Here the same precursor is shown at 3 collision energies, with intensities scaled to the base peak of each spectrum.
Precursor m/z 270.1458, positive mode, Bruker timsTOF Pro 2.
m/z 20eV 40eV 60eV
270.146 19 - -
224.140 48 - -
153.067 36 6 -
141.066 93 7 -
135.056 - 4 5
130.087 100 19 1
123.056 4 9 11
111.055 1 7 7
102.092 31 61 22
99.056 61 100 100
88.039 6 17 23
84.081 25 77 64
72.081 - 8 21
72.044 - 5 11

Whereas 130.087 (C6H12NO2+) is the most intense fragment under gentle conditions, 99.056 (C4H7N2O+) prevails under harsh ones.
Q: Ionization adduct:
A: [M+H]+
Q: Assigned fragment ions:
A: 224.140 C11H18N3O2+, 153.067 C7H9N2O2+, 141.066 C6H9N2O2+, 130.087 C6H12NO2+, 123.056 C6H7N2O+, 102.092 C5H12NO+, 99.056 C4H7N2O+, 88.039 C3H6NO2+
Q: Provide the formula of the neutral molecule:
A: C12H19N3O4
Q: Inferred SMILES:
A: CCCC(NCCC(=O)Nc1cc(C)on1)C(=O)O
